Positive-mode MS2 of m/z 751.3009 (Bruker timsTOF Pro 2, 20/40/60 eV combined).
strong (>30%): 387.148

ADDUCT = [2M+Na]+
FORMULA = C17H24N4O3S
